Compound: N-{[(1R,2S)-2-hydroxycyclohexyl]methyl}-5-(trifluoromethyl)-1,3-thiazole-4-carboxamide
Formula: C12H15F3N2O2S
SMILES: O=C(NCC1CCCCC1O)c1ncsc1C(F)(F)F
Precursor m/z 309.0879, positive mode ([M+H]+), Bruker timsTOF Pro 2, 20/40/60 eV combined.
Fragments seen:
|Ion m/z|Abund|assignment|
|---:|---:|---:|
|67.055|9|C5H7+|
|95.086|49|C7H11+|
|151.978|32|C4HF3NS+|
|176.993|8|C5H3F2N2OS+|
|179.973|100|C5HF3NOS+|
|197.000|47|C5H4F3N2OS+|
|208.999|21|C6H4F3N2OS+|
|291.078|49|C12H14F3N2OS+|
Ion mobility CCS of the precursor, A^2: 162.5
